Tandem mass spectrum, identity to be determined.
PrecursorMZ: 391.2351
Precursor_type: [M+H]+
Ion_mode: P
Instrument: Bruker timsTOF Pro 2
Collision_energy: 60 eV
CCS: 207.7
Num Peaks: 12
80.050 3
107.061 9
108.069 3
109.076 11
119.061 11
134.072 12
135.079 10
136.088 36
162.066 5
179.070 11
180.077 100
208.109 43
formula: C20H30N4O4
smiles: CCOC(=O)N1CCc2nn(CC(=O)NC3CCCCCCC3)c(=O)cc2C1
